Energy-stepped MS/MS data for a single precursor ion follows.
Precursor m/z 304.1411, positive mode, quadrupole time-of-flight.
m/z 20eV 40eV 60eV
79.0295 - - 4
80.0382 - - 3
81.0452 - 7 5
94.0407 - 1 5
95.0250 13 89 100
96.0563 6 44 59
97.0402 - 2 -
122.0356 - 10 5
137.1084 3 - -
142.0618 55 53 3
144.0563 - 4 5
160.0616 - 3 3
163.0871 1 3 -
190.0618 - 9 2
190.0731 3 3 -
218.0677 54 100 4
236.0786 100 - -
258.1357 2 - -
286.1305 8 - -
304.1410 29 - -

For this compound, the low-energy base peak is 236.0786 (C9H10N5O3+) and the high-energy base peak is 95.0250 (C4H3N2O+).
1. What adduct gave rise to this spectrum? [M+H]+
2. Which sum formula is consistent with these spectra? C14H17N5O3
3. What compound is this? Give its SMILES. O=C(O)Cn1ccc(NC(=O)c2ccnn2CC2CCC2)n1
